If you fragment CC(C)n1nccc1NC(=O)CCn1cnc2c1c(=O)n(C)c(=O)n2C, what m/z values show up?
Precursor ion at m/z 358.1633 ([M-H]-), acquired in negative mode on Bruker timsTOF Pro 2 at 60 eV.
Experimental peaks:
94.041 7 C4H4N3-
107.013 5
122.036 52 C5H4N3O-
135.008 14
135.031 7 C5H3N4O-
136.039 4
164.034 100
179.057 70 C7H7N4O2-
CCS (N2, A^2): 189.5
